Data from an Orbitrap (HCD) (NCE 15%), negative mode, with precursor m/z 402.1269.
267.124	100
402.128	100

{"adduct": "[M+Cl]-", "candidate_formulas": "C17H31ClFNS2 (+1.2 ppm), C15H19F2N7O2 (+1.8 ppm), C17H25N3O4S (+2.5 ppm), C15H27F2N3OS2 (+3.1 ppm), C12H26ClN7O2S (+4.8 ppm); 35 CHNOPSFCl formulas within 5 ppm", "formula": "C17H25N3O4S", "smiles": "CNS(=O)(=O)C1CCN(C(=O)NC2COc3c(C)cccc3C2)CC1"}
